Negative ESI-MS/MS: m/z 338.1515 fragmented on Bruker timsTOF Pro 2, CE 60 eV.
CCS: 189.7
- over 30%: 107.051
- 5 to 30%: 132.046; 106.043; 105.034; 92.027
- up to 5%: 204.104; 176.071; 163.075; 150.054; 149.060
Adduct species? [M-H]-. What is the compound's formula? C19H21N3O3. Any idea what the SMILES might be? Cc1ccc(C(=O)NC2CCN(C(=O)c3ccncc3)CC2)c(O)c1.
